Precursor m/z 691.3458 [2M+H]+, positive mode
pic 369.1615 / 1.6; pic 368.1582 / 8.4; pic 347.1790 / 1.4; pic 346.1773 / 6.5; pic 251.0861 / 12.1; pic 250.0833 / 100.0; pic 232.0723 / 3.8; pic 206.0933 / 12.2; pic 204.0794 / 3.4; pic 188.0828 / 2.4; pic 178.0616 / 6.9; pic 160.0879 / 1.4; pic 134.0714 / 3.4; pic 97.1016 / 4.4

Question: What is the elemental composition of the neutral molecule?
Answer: C18H23N3O4
Question: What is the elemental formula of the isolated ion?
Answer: C36H47N6O8+
Question: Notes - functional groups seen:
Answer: amide, benzene ring
Question: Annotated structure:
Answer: CC1CCCC(OC(C)C(=O)Nc2cccc(-c3noc(=O)[nH]3)c2)C1
Question: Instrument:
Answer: Bruker timsTOF Pro 2
Question: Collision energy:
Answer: 40 eV
Question: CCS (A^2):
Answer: 275.9
